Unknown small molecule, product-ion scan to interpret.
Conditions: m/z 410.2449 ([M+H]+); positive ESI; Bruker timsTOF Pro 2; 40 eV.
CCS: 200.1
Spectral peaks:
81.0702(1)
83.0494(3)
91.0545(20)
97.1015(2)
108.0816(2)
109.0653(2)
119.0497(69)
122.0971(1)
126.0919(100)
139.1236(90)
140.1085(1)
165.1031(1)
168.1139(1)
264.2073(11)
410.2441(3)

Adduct [M+H]+ -> M = 410.2449 - 1.0073 = 409.2376 Da
Accurate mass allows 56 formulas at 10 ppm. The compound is C24H31N3O3 (+2.6 ppm, 11 rings plus double bonds).
Peak-by-peak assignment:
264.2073 C15H26N3O+, loss of C9H6O2
139.1236 C8H15N2+, loss of C16H17NO3
126.0919 C7H12NO+, loss of C17H20N2O2
119.0497 C8H7O+, loss of C16H25N3O2
91.0545 C7H7+, loss of C17H25N3O3; benzyl/tropylium
Thus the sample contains 3-[(3-cycloheptyl-1,2,4-oxadiazol-5-yl)methyl]-1-(2,3-dihydro-1-benzofuran-3-carbonyl)piperidine (C24H31N3O3), drawn as O=C(C1COc2ccccc21)N1CCCC(Cc2nc(C3CCCCCC3)no2)C1.
